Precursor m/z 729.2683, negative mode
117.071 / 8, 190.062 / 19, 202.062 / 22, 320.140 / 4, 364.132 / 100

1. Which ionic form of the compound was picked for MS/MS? [2M-H]-
2. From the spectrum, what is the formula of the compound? C20H19N3O4
3. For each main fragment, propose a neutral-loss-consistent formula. 364.132 C20H18N3O4-, 320.140 C19H18N3O2-, 202.062 C10H8N3O2-, 190.062 C9H8N3O2-, 117.071 C9H9-
4. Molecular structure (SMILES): [nH]1c(=O)n(C)c2cc(C(=O)N3CC(C(=O)O)C(c4ccccc4)C3)ccc12
5. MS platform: Bruker timsTOF Pro 2
6. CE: stepped 20/40/60 eV
7. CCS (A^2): 259.0
